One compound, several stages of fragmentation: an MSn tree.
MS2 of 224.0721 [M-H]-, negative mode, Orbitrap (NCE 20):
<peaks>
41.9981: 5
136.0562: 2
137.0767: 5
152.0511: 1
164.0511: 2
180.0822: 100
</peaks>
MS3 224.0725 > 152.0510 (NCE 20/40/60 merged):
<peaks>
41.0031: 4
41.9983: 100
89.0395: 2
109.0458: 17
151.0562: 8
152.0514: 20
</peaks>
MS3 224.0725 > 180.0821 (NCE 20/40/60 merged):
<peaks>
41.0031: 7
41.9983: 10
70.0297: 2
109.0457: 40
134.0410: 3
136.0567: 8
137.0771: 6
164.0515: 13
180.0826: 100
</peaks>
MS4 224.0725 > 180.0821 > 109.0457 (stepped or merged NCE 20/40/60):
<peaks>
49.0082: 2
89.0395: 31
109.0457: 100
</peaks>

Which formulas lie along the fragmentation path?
C11H11FNO3- -(FH5O3)-> C11H6N-
C11H11FNO3- -(CO2)-> C10H11FNO- -(C3H5NO)-> C7H6F-
formula	C11H12FNO3
smiles	CC(=O)NC(C(=O)O)c1ccc(F)c(C)c1
